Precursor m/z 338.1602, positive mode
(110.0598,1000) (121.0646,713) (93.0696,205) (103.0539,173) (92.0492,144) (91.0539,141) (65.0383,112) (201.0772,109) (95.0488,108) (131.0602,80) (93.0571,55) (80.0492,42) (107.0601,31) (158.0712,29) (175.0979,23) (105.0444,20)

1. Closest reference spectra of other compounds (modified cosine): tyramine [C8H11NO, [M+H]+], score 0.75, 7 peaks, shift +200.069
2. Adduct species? [M+H]+
3. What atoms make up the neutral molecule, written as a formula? C18H19N5O2
4. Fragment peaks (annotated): 201.0772 C10H9N4O+; 121.0646 C8H9O+; 103.0539 C8H7+; 95.0488 C6H7O+; 93.0696 C7H9+; 92.0492 C6H6N+; 91.0539 C7H7+; 65.0383 C5H5+
5. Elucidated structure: c1cccc(Cn2ccc(NC(=O)NCCc3ccc(O)cc3)n2)n1
6. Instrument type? Orbitrap ID-X
7. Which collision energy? NCE 60%
